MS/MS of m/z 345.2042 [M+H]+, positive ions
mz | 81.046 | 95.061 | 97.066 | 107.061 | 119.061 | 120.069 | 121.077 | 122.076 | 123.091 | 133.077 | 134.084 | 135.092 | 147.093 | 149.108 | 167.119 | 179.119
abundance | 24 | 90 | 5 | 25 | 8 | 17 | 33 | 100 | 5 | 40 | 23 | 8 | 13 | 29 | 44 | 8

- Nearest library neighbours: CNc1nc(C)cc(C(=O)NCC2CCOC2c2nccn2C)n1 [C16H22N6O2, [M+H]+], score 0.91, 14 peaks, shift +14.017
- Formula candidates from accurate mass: C17H24N6O2 (+2.5 ppm), C14H28ClF3N4 (+4.3 ppm), C14H28N6O2S (-7.3 ppm); 38 CHNOPSFCl formulas within 10 ppm
- Provide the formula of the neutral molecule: C17H24N6O2
- Key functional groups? amide, imidazole, pyrimidine
- Propose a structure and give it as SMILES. N(CC1CCCOC1c1nccn1C)C(=O)c1cc(C)nc(NC)n1
- Which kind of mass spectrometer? Bruker timsTOF Pro 2
- Collision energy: 60 eV
- Collision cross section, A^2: 186.7
